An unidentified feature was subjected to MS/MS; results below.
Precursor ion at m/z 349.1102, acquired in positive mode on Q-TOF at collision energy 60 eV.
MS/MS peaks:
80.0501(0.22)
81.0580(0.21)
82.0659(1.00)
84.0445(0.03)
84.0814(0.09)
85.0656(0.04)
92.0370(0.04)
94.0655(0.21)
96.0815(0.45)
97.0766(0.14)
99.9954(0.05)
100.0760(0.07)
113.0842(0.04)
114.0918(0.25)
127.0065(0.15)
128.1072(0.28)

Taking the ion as [M+H]+, the neutral mass is 349.1102 - 1.0073 = 348.1029 Da.
Against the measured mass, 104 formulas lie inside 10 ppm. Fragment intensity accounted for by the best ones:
C21H17ClN2O 0.0 ppm, 100%
C20H17N2O2P +0.5 ppm, 100%
C13H21ClN4O3S +1.8 ppm, 100%
Peak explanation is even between C13H21ClN4O3S and C21H17ClN2O. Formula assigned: C13H21ClN4O3S (+1.8 ppm, RDBE 5).
Main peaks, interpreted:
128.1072 C7H14NO+, loss of C6H8ClN3O2S
127.0065 C5H4ClN2+, loss of C8H18N2O3S
114.0918 C6H12NO+, loss of C7H10ClN3O2S
97.0766 C5H9N2+, loss of C8H13ClN2O3S
96.0815 C6H10N+, loss of C7H12ClN3O3S
94.0655 C6H8N+, loss of C7H14ClN3O3S
82.0659 C5H8N+, loss of C8H14ClN3O3S
81.0580 C5H7N+, loss of C8H15ClN3O3S
80.0501 C5H6N+, loss of C8H16ClN3O3S
Verdict: COC1CC(CN(C)S(=O)(=O)c2cc(Cl)cnc2N)N(C)C1 (formula C13H21ClN4O3S).
